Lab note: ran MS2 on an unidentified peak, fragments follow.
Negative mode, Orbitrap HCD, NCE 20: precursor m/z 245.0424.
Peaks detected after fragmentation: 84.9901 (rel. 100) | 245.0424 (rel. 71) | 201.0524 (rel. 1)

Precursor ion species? [M-H]-. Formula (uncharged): C11H9F3O3. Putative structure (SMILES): O=C(O)C1CC1c1ccc(OC(F)(F)F)cc1.
